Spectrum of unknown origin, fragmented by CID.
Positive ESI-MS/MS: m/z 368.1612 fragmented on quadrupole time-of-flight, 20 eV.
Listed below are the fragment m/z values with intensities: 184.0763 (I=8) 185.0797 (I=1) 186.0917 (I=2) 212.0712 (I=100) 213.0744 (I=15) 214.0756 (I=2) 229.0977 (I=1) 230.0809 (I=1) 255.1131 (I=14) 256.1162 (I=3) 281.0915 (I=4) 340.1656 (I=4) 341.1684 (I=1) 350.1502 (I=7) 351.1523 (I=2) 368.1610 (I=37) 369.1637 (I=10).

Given [M+H]+, one obtains M = 368.1612 - 1.0073 = 367.1539 Da.
How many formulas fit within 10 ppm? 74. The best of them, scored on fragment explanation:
C13H21N9O2S +0.1 ppm, 91%
C11H23FN7O4P +1.7 ppm, 90%
C20H21N3O4 +2.0 ppm, 90%
C10H19F2N9O4 +3.0 ppm, 93%
C14H22N7O3P +4.8 ppm, 93%
Coverage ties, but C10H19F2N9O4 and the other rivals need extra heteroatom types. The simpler C20H21N3O4 is right (+2.0 ppm; RDBE 12).
My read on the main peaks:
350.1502 C20H20N3O3+, loss of water (H2O)
340.1656 C19H22N3O3+, loss of carbon monoxide (CO)
281.0915 C16H13N2O3+, loss of C4H9NO
255.1131 C15H15N2O2+, loss of C5H7NO2
212.0712 C13H10NO2+, loss of C7H12N2O2
184.0763 C12H10NO+, loss of C8H12N2O3
Annotation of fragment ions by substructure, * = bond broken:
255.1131 *CC(*)NC(=O)c1nc(-c2ccccc2)oc1C1CC1
212.0712 *C(=O)c1nc(-c2ccccc2)oc1C1CC1
184.0763 *c1nc(-c2ccccc2)oc1C1CC1
This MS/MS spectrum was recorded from CC(C)N1C(=O)CC(NC(=O)c2nc(-c3ccccc3)oc2C2CC2)C1=O, which has the formula C20H21N3O4.
